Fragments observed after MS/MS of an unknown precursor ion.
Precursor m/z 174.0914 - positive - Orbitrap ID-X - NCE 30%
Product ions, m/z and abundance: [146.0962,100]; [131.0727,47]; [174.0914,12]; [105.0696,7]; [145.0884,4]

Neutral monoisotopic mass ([M+H]+): 174.0914 - 1.0073 = 173.0841 Da
One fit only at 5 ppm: C11H11NO (error +0.3 ppm, ring plus double bond equivalents 7).
Identify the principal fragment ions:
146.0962 C10H12N+, loss of carbon monoxide (CO)
145.0884 C10H11N+, loss of CHO
131.0727 C9H9N+, loss of C2H3O
Candidate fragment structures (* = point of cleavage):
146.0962 *c1cn(C)c2c(C)cccc12
145.0884 *c1cn(C)c2c(C)cccc12
What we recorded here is 1,7-dimethyl-1H-indole-3-carbaldehyde, with formula C11H11NO and SMILES c12c(C)cccc1c(C=O)cn2C.
Remember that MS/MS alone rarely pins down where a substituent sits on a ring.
